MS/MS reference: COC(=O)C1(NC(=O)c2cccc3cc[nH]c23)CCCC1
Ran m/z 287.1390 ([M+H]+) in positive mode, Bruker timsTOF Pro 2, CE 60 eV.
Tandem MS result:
> 30 % at m/z 116.050.
5–30 % at m/z 89.039 / 144.045.
CCS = 165.2
